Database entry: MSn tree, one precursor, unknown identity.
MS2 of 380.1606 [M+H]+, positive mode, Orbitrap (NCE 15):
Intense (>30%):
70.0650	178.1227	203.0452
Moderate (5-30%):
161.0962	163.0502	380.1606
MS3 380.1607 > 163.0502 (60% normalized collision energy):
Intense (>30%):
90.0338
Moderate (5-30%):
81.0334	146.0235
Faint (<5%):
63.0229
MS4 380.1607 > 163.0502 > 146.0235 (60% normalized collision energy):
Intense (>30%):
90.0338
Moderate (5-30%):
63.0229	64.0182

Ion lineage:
C21H22N3O4+ -(C13H15NO2)-> C8H7N2O2+ -(H3N)-> C8H4NO2+
FORMULA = C21H21N3O4
SMILES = c1ccc2[nH]c(=O)n(CC(=O)N3CCCC3c3ccc(OC)cc3)c(=O)c2c1
